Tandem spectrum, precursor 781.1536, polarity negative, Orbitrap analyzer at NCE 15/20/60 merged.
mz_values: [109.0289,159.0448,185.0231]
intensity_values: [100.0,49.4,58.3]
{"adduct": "[M+Cl]-", "formula": "C38H34O16", "precursor_ion": "C38H34ClO16-", "fragments": "159.0448 C10H7O2-, 109.0289 C6H5O2-", "class": "Phenylpropanoids and polyketides > 2-arylbenzofuran flavonoids", "np_class": "Shikimates and Phenylpropanoids / Lignans", "name": "Dimethyl lithospermate B", "smiles": "COC(=O)C(Cc1ccc(O)c(O)c1)OC(=O)C=Cc1ccc(O)c2c1C(C(=O)OC(Cc1ccc(O)c(O)c1)C(=O)OC)C(c1ccc(O)c(O)c1)O2", "reported_from": "Salvia przewalskii, Cynoglossum stylosum"}
